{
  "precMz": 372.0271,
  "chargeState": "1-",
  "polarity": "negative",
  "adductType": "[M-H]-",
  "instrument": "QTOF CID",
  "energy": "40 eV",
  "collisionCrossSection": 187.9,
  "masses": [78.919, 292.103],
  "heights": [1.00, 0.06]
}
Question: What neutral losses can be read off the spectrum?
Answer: BrH (hydrogen bromide) to 292.103
Question: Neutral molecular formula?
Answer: C15H20BrNO3S
Question: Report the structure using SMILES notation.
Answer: CC(C(=O)N1CCCC(CCC(=O)O)C1)c1ccc(Br)s1
